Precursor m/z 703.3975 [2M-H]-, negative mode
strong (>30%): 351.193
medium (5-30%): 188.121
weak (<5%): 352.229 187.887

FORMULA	C19H24N6O
FRAGMENTS	351.193 C19H23N6O-, 188.121 C11H14N3-
SMILES	CCc1ncncc1C(=O)N1CC(c2nc(C3CC3)n[nH]2)C(C2CC2)C1
NAME	5-[(3R,4R)-3-cyclopropyl-4-(3-cyclopropyl-1H-1,2,4-triazol-5-yl)pyrrolidine-1-carbonyl]-4-ethylpyrimidine
INSTRUMENT	Bruker timsTOF Pro 2
COLLISION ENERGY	60 eV
CCS	276.6
